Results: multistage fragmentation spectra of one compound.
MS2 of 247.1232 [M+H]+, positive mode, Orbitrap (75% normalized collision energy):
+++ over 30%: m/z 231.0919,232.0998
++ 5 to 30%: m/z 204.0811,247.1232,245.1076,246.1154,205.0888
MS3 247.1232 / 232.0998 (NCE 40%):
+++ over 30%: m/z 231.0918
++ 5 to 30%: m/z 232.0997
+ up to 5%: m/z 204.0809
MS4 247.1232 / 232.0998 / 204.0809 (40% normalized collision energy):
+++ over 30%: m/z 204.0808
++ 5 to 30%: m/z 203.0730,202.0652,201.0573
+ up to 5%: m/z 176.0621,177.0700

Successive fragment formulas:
C17H15N2+, minus CH3 gives C16H12N2+, minus CH2N gives C15H10N+
- Neutral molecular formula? C17H14N2
- NPClassifier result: Alkaloids > Tryptophan alkaloids
- Give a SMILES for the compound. Cc1c2ccncc2c(C)c2c1[nH]c1ccccc12
- Chemical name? ellipticine
